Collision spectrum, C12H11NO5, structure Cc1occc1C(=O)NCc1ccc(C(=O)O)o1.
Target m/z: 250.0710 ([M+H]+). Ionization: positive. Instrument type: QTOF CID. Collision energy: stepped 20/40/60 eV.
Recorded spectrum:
79.0188   21 <C5H3O+>, 97.0292   18 <C5H5O2+>, 109.0291   100 <C6H5O2+>, 125.0242   92 <C6H5O3+>, 138.0554   2 <C7H8NO2+>, 203.0350   11 <C11H7O4+>, 232.0613   32 <C12H10NO4+>, 250.0712   4 <C12H12NO5+>
